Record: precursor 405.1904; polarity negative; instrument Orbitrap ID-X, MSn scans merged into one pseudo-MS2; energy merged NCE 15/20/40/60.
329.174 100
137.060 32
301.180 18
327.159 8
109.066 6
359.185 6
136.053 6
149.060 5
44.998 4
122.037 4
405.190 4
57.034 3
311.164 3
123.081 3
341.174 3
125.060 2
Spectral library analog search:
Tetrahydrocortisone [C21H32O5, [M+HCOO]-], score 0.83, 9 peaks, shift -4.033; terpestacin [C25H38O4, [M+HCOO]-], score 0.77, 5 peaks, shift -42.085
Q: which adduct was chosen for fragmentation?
[M+HCOO]-
Calculate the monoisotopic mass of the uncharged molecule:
360.1937
Which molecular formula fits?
C21H28O5
Give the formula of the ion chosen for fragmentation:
C22H29O7-
Product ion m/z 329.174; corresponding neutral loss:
C2H4O3
Which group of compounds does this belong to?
Hydroxysteroids
Biosynthetic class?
Terpenoids / Steroids
Putative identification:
cortisone
Translate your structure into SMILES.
CC12CCC(=O)C=C1CCC1C2C(=O)CC2(C)C1CCC2(O)C(=O)CO
The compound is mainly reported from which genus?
Homo
